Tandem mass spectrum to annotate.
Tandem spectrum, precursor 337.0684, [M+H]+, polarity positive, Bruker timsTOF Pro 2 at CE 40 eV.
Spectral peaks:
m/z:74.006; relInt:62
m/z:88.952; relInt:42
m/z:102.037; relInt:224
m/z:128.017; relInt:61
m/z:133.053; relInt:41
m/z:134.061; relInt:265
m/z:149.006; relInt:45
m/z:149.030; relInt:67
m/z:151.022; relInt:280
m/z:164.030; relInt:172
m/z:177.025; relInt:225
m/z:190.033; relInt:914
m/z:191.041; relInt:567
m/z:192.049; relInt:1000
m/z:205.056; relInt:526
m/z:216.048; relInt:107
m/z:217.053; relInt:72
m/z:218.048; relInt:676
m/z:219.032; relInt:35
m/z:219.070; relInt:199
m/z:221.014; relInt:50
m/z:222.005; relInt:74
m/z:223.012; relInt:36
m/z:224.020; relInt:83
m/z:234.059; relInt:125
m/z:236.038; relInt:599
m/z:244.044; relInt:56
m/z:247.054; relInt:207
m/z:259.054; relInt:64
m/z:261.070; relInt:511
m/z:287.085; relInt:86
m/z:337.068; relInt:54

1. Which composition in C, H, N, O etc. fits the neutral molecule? C15H16N2O3S2
2. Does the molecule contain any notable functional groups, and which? amide; methoxy; benzene ring; thiazole
3. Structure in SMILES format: COc1ccc(-c2ncc(C(=O)N3CCS(=O)CC3)s2)cc1
